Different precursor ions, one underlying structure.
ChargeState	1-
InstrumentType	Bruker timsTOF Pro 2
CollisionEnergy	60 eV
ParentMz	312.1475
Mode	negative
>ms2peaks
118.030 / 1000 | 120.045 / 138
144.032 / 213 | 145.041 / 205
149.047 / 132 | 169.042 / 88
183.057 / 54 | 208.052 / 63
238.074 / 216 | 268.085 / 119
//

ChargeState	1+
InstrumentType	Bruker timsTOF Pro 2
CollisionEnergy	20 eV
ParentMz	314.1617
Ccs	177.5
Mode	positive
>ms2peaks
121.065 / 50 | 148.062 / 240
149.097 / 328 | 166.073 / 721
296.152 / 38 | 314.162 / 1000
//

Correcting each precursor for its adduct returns 313.1548 from 312.1475 as [M-H]-; 313.1544 from 314.1617 as [M+H]+.
formula	C16H19N5O2
fragments	from the [M+H]+ precursor, 296.152 C16H18N5O+, 166.073 C6H8N5O+, 149.097 C10H13O+, 148.062 C6H6N5+, 121.065 C8H9O+
smiles	CCC(Nc1ccc2nnc(CO)n2n1)c1ccc(OC)cc1
